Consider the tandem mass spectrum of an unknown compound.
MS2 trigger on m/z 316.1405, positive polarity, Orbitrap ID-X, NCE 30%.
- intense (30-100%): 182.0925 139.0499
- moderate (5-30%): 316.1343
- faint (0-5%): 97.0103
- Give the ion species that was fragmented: [M+H]+
- Mass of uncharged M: 315.1331
- What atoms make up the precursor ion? C15H18N5O3+
- Assign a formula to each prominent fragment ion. 182.0925 C8H12N3O2+; 139.0499 C6H7N2O2+
- Fragment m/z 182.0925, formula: C8H12N3O2+
- For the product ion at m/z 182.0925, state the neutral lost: C7H6N2O
- Which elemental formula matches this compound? C15H17N5O3
- Count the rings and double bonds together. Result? 10
- What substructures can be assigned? amide, methoxy, furan, pyrazole
- Best-matching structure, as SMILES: c1(-c2cnn(CCNC(=O)c3cn(C)nc3OC)c2)ccco1
